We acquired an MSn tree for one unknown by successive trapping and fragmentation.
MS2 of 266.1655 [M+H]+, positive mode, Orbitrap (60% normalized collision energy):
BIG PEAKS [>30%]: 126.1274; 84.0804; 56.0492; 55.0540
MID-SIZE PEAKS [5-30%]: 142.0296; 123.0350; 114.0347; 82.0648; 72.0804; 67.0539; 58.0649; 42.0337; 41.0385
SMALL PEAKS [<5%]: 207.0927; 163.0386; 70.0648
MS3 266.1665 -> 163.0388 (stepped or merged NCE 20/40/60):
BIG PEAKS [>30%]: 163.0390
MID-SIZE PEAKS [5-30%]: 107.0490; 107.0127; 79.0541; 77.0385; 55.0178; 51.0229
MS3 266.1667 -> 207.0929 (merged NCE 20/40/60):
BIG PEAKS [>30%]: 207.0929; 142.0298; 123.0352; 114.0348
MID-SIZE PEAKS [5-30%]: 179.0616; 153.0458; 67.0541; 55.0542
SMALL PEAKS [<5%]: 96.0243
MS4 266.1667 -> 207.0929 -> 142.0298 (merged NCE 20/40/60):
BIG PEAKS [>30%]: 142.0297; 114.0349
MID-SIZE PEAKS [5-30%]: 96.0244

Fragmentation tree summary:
C14H21FN3O+ -(C3H9N)-> C11H12FN2O+ -(C2H8FN)-> C9H4NO+
Which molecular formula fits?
C14H20FN3O
Which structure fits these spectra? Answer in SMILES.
CC(C)N1CCC(NC(=O)c2ccc(F)cn2)CC1
